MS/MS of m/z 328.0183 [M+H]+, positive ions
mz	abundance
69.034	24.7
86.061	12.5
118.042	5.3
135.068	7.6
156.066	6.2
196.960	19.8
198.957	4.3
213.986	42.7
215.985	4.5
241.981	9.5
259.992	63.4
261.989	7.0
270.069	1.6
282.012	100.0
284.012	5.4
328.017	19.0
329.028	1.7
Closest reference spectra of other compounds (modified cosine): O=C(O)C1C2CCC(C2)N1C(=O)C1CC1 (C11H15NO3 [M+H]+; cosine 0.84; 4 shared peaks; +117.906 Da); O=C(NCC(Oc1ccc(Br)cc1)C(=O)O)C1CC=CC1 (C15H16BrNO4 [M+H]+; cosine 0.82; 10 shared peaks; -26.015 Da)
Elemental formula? C13H14BrNO4
Canonical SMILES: O=C(NCC(Oc1ccc(Br)cc1)C(=O)O)C1CC1
Which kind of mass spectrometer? Bruker timsTOF Pro 2
Collision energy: 20 eV
Collision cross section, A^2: 241.6
